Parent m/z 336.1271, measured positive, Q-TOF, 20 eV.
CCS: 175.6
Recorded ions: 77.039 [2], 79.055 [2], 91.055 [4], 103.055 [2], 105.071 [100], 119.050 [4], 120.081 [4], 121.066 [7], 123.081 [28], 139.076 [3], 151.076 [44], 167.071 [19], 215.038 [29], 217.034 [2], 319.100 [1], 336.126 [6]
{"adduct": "[M+H]+", "formula": "C17H21NO4S", "smiles": "COc1cc(S(=O)(=O)NCCc2ccccc2)c(OC)cc1C"}
